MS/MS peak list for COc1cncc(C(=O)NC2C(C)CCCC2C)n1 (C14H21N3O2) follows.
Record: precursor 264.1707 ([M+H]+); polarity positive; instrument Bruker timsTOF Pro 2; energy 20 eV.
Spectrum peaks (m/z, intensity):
≤ 5 % | 69.0703 [C5H9+]
5–30 % | 109.0402 [C5H5N2O+]; 111.1174 [C8H15+]; 264.1721 [C14H22N3O2+]
> 30 % | 137.0351 [C6H5N2O2+]; 154.0618 [C6H8N3O2+]
CCS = 162.9
